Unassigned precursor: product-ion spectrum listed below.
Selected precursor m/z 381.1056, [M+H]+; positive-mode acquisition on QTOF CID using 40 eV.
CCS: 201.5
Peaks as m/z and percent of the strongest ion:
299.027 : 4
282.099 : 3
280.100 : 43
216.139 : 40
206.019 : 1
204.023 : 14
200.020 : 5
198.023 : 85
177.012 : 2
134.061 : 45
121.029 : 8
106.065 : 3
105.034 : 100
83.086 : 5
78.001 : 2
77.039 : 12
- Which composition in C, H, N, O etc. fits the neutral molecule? C16H20N4O3S2
- Predicted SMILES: CN(C1CCCCC1)S(=O)(=O)c1ccc(C(=O)Nc2nncs2)cc1
- Identify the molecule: 4-[cyclohexyl(methyl)sulfamoyl]-N-(1,3,4-thiadiazol-2-yl)benzamide
